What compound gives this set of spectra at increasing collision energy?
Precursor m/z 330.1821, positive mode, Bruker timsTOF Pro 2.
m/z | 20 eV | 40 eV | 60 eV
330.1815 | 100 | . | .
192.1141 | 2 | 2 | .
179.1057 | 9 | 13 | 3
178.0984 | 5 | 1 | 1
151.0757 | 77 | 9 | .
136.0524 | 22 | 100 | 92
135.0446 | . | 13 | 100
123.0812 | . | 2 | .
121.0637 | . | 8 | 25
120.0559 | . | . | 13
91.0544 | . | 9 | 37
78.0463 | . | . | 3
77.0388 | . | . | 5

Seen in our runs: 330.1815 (C18H24N3O3+) tops the low-energy scan, 135.0446 (C8H7O2+) tops the high-energy scan.
Q: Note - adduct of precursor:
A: [M+H]+
Q: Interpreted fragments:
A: 151.0757 C9H11O2+; 135.0446 C8H7O2+; 121.0637 C8H9O+; 120.0559 C6H6N3+; 91.0544 C7H7+
Q: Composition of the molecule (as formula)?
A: C18H23N3O3
Q: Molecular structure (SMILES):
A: c1(NCc2cccc(OC)c2OC)ccc(N2CCOCC2)cn1
